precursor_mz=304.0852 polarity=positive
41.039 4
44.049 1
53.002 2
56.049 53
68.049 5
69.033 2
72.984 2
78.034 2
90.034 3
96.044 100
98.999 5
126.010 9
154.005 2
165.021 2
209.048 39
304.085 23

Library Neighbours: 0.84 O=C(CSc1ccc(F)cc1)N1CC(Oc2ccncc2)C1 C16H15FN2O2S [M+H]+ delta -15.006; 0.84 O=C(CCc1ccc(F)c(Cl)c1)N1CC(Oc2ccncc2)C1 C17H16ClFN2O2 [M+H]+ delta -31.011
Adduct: [M+H]+
Neutral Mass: 303.0775
Formula: C15H14ClN3O2
Fragments: 209.048 C10H10ClN2O+; 96.044 C5H6NO+; 56.049 C3H6N+
Groups: urea; benzene ring; pyridine; aryl chloride
Smiles: O=C(Nc1ccccc1Cl)N1CC(Oc2ccncc2)C1
Instrument: Orbitrap ID-X, MSn scans merged into one pseudo-MS2
Collision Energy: merged NCE 15/20/40/60
